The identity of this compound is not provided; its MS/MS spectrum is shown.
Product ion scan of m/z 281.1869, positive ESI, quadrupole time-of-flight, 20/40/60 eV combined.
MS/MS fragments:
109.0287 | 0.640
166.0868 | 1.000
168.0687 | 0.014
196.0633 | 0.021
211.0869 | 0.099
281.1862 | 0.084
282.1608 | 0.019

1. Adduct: [M+H]+
2. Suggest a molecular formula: C15H24N2O3
3. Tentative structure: Cc1occc1C(=O)N(C)CCN1CC(C)OC(C)C1
4. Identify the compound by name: N-{2-[(2R,6S)-2,6-dimethylmorpholin-4-yl]ethyl}-N,2-dimethylfuran-3-carboxamide
